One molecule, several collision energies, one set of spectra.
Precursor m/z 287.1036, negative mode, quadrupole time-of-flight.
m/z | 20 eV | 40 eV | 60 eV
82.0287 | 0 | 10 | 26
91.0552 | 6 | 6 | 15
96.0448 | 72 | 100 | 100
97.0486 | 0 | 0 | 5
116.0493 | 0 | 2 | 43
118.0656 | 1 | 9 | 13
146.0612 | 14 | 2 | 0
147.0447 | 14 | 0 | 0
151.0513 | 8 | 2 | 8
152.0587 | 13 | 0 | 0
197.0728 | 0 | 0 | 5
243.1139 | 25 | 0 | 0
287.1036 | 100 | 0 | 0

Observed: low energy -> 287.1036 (C15H15N2O4-) base peak; high energy -> 96.0448 (C5H6NO-) base peak.
ADDUCT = [M-H]-
FORMULA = C15H16N2O4
SMILES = n1c(C)oc(C(=O)NC(Cc2ccccc2)C(=O)O)c1C
